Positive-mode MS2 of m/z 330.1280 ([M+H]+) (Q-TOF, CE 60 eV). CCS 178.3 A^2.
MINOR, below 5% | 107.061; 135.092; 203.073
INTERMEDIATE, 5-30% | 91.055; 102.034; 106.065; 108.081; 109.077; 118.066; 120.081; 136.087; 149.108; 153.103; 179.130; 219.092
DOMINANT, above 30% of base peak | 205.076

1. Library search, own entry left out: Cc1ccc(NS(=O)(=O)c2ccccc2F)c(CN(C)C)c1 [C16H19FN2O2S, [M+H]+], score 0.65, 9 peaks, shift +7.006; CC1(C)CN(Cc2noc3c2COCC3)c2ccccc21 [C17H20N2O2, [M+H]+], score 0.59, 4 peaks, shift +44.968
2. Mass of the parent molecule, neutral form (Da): 329.1198
3. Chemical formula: C17H19N3O2S
4. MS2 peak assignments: 149.108 C9H13N2+, 120.081 C8H10N+, 118.066 C8H8N+, 106.065 C7H8N+, 91.055 C7H7+
5. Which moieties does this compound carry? tertiary amine, aniline nitrogen, nitrile, sulfonamide, benzene ring
6. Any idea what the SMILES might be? Cc1ccc(NS(=O)(=O)c2ccc(C#N)cc2)c(CN(C)C)c1
